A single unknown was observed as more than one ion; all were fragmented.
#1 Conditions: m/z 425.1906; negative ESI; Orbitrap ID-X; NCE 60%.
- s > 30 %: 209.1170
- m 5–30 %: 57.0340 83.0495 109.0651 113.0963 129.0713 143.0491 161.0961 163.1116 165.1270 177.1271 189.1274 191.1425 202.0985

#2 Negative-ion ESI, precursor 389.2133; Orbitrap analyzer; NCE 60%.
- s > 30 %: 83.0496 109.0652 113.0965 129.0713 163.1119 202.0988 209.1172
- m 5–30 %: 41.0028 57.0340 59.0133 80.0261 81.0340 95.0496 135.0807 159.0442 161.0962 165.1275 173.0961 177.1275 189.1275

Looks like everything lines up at 390.2212 from 425.1906 as [M+Cl]-, 390.2206 from 389.2133 as [M-H]- neutral.
Which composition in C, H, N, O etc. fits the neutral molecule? C20H32F2O5. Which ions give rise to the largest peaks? from the [M-H]- precursor, 209.1172 C12H17O3-; 163.1119 C11H15O-; 113.0965 C7H13O-; 109.0652 C7H9O-; 83.0496 C5H7O-. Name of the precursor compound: Prostan-1-oic acid, 16,16-difluoro-11-hydroxy-9,15-dioxo-, (11alpha)-. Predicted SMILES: CCCCC(F)(F)C(=O)CCC1C(O)CC(=O)C1CCCCCCC(=O)O.
